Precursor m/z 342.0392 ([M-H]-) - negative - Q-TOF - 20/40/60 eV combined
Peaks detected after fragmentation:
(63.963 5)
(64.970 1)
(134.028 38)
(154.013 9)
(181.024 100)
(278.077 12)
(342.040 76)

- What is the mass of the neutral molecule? 343.0461
- Ion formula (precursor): C13H13FN3O3S2-
- Major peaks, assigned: 278.077 C13H13FN3OS-; 181.024 C8H6FN2S-; 134.028 C4H8NO2S-
- State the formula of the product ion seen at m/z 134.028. C4H8NO2S-
- Neutral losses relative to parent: O2S (sulfur dioxide) to 278.077
- What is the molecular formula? C13H14FN3O3S2
- Rings/DBs: 8
- Present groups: urea; benzene ring; thiazole; aryl fluoride
- Structure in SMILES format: Cc1cc2sc(NC(=O)N3CCS(=O)(=O)CC3)nc2cc1F
